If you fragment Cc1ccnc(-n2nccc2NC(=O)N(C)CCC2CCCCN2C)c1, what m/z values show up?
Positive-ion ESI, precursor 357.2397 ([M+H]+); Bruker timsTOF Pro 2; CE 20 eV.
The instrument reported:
201.0776; 100 | 357.2403; 97 | 157.1704; 88 | 126.1285; 6
CCS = 189.3
